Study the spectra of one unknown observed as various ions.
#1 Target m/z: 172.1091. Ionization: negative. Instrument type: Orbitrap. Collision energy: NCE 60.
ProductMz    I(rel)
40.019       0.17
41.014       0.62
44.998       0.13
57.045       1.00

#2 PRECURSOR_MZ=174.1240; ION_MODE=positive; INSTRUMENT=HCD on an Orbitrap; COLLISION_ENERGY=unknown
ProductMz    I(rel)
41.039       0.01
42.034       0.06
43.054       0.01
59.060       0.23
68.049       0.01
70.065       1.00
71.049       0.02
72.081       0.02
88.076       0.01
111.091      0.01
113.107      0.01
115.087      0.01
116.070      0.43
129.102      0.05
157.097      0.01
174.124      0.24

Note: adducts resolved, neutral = 173.1164 from 172.1091 as [M-H]-; 173.1167 from 174.1240 as [M+H]+.
1. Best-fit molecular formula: C7H15N3O2
2. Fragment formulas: from the [M-H]- precursor, 57.045 C2H5N2-, 44.998 CHO2-, 41.014 CHN2-, 40.019 C2H2N-
3. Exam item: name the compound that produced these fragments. N5-(1-Iminoethyl)ornithine
4. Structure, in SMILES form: CC(N)=NCCCC(N)C(=O)O
